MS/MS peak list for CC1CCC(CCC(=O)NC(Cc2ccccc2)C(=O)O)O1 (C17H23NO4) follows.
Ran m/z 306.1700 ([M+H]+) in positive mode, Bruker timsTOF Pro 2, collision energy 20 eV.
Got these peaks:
big peaks (above 30% of base peak): 123.0811, 141.0917
mid-size peaks (5-30%): 81.0710, 95.0865, 120.0817, 166.0872, 306.1705
